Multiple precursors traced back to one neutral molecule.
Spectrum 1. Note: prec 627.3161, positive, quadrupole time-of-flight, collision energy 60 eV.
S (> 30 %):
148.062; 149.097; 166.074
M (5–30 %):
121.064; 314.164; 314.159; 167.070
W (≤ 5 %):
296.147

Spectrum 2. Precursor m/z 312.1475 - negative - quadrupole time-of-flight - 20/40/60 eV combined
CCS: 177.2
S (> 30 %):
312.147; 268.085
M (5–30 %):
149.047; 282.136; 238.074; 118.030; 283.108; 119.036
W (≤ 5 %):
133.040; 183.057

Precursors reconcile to 313.1544 from 627.3161 as [2M+H]+, 313.1548 from 312.1475 as [M-H]-.
Anyone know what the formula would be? C16H19N5O2
What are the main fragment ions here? from the [M-H]- precursor, 283.108 C14H13N5O2-, 282.136 C15H16N5O-, 268.085 C13H10N5O2-, 238.074 C12H8N5O-, 149.047 C6H5N4O-
Give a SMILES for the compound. CCC(Nc1ccc2nnc(CO)n2n1)c1ccc(OC)cc1
